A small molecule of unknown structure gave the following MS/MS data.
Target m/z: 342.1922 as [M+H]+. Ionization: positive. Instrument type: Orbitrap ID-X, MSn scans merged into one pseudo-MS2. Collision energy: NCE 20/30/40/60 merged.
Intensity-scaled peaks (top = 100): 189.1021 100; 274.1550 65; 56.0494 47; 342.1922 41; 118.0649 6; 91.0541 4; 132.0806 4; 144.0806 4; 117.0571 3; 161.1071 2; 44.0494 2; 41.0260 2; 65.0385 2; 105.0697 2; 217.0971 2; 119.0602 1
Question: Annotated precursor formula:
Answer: C18H24N5O2+
Question: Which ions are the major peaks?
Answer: 274.1550 C15H20N3O2+; 189.1021 C11H13N2O+; 56.0494 C3H6N+
Question: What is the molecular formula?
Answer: C18H23N5O2
Question: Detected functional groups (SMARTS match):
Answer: amide; urea; benzene ring; imidazole
Question: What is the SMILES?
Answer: Cc1ccc(N2CCN(CC(=O)NCCCn3ccnc3)C2=O)cc1
